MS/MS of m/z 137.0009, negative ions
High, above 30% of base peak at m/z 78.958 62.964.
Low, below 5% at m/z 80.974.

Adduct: [M-H]-
Formula: C3H7O4P
Diagnostic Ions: 78.958 = metaphosphate
Smiles: CC1OC1P(=O)(O)O
Name: Fosfomycin
Reported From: Streptomyces wedmorensis, Streptomyces fradiae, Pseudomonas syringae, Streptomyces viridiflavus, among others
Instrument: Orbitrap ID-X
Collision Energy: NCE 60
